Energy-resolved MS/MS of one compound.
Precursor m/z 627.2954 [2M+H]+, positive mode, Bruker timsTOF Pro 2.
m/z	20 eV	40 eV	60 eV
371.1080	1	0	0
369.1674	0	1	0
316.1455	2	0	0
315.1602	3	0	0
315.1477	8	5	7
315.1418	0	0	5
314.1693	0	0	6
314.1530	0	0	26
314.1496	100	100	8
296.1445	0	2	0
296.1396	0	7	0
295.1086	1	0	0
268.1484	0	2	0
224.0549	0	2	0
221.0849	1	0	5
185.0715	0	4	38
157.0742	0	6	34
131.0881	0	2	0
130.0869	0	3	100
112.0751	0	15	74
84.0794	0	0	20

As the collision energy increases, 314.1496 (C17H20N3O3+) gives way to 130.0869 (C6H12NO2+) as the dominant ion.
Q: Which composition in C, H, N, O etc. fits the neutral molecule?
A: C17H19N3O3
Q: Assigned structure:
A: O=C(O)C1CCN(C(=O)Cc2ccc(-n3cccn3)cc2)CC1
Q: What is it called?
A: 1-{2-[4-(1H-pyrazol-1-yl)phenyl]acetyl}piperidine-4-carboxylic acid
